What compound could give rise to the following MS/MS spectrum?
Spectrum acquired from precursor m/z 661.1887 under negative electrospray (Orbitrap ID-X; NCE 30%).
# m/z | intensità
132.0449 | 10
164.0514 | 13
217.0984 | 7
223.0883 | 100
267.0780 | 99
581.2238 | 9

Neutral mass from [M+Cl]-: 661.1887 - 34.9694 = 626.2193 Da.
formula_candidates=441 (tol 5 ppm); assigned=C31H32F2N4O8; error=+0.8 ppm; rdbe=17
Assign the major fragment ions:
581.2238 C30H31F2N4O6-, loss of CHClO2
267.0780 C15H11N2O3-, loss of C16H21ClF2N2O5
223.0883 C11H12FN2O2-, loss of C20H20ClFN2O6
217.0984 C12H13N2O2-, loss of C19H19ClF2N2O6
164.0514 C9H7FNO-, loss of C22H25ClFN3O7
132.0449 C8H6NO-, loss of C23H26ClF2N3O7
Verdict: CC(=O)NCC1CN(c2ccc(OCC3(O)CCN(c4cc5c(cc4F)c(=O)c(C(=O)O)cn5C4CC4)CC3)c(F)c2)C(=O)O1 (formula C31H32F2N4O8).
